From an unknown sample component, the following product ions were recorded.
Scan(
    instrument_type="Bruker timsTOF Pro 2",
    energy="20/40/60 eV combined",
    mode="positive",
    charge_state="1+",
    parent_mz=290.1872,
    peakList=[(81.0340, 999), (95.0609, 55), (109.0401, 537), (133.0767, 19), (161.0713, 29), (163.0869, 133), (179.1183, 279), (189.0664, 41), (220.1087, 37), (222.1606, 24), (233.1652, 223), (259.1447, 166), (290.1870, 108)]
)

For [M+H]+ the neutral molecule weighs 290.1872 - 1.0073 = 289.1799.
Neutral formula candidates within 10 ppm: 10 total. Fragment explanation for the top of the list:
C13H24FN3O3 -0.9 ppm, 41%
C16H23N3O2 +3.1 ppm, 100%
C9H20FN9O +8.4 ppm, 83%
Going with C16H23N3O2 here - most fragments fit it, +3.1 ppm off, RDBE 7.
The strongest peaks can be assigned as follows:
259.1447 C15H19N2O2+, loss of methylamine (CH5N)
220.1087 C11H14N3O2+, loss of C5H10
189.0664 C10H9N2O2+, loss of C6H15N
179.1183 C10H15N2O+, loss of C6H9NO
163.0869 C9H11N2O+, loss of C7H13NO
109.0401 C5H5N2O+, loss of C11H19NO
81.0340 C5H5O+, loss of C11H19N3O
Fragments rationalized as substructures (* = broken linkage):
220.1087 *n1nc(C(=O)N(C)Cc2ccoc2)cc1C
179.1183 *C(=O)c1cc(C)n(C(CC)CC)n1
109.0401 *C(=O)c1cc(C)n(*)n1
81.0340 *Cc1ccoc1
Assigned: N-[(furan-3-yl)methyl]-N,5-dimethyl-1-(pentan-3-yl)-1H-pyrazole-3-carboxamide / C16H23N3O2 / CCC(CC)n1nc(C(=O)N(C)Cc2ccoc2)cc1C
